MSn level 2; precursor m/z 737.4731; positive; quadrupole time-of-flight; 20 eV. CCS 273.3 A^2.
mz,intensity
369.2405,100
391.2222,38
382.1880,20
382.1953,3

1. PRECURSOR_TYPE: [2M+H]+
2. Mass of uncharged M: 368.2325
3. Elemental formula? C20H28N6O
4. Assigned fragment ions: 369.2405 C20H29N6O+
